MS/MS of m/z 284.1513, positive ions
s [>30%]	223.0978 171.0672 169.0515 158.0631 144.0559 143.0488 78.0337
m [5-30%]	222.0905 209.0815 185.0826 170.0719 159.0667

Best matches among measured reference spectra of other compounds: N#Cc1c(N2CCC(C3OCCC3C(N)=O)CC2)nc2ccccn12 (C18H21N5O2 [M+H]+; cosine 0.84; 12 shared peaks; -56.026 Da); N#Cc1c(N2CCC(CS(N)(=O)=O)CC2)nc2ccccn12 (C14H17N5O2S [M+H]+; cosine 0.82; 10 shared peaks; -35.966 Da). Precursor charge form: [M+H]+. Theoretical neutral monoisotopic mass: 283.1433. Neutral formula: C15H17N5O. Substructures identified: amide; nitrile; pyridine; piperidine; imidazole. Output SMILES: N#Cc1c(N2CCCC(CC(N)=O)C2)nc2ccccn12. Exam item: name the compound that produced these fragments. 2-(1-{3-cyanoimidazo[1,2-a]pyridin-2-yl}piperidin-3-yl)acetamide. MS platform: Bruker timsTOF Pro 2. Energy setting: 60 eV. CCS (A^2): 163.1.
